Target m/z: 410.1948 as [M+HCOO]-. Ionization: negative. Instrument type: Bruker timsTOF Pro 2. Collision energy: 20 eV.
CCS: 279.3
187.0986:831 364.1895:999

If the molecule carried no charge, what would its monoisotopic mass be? 365.1964
Candidate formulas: C19H23N7O (+0.5 ppm), C16H32FN3OS2 (-1.3 ppm), C18H28ClN5O (-4.5 ppm), C18H30F3NOS (-9.4 ppm); 44 CHNOPSFCl formulas within 10 ppm
Write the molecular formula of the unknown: C19H23N7O
Ion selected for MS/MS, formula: C20H24N7O3-
Top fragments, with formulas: 364.1895 C19H22N7O-, 187.0986 C10H11N4-
Identify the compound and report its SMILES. CC(C1CC1)n1cc(NC(=O)N2CCN(c3ccc(C#N)cn3)CC2)cn1
